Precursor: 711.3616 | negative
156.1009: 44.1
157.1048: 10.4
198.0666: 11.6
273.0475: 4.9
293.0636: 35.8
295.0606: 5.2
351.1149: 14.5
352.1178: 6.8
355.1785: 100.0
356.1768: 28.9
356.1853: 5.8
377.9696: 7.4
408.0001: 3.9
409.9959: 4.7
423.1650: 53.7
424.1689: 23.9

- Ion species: [2M-H]-
- Formula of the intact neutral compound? C19H24N4O3
- What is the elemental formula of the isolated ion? C38H47N8O6-
- What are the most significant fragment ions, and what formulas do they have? 355.1785 C19H23N4O3-; 198.0666 C11H8N3O-
- Suggested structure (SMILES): O=C(O)CCC1CCCCN1C(=O)CCc1nncn1-c1ccccc1
- Which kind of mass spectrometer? Bruker timsTOF Pro 2
- Energy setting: 20/40/60 eV combined
- CCS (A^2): 251.7
